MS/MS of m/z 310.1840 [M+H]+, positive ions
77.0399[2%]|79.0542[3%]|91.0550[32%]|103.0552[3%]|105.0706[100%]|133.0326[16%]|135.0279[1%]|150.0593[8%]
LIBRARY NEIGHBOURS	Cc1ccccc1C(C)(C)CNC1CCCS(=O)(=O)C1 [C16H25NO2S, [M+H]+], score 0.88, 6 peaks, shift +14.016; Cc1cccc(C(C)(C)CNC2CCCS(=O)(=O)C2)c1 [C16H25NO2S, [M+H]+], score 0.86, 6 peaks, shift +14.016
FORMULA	C17H27NO2S
DIAGNOSTIC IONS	91.0550 = benzyl/tropylium
RDBE	5
SMILES	CC(C)(C)CC(NCC1CCS(=O)(=O)C1)c1ccccc1
NAME	3-{[(3,3-dimethyl-1-phenylbutyl)amino]methyl}-1lambda6-thiolane-1,1-dione
INSTRUMENT	Bruker timsTOF Pro 2
COLLISION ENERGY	40 eV
CCS	175.1
